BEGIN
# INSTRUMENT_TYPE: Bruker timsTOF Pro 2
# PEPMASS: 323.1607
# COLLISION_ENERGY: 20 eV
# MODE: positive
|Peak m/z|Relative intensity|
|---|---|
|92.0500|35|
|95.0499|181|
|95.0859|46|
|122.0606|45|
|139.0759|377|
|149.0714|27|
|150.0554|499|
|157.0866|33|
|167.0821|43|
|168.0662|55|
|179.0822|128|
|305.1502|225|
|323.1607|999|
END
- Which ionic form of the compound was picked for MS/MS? [M+H]+
- Identify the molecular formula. C16H22N2O5
- Molecular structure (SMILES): COc1cc(C)cnc1C(=O)NCC(C(=O)O)C1CCOCC1
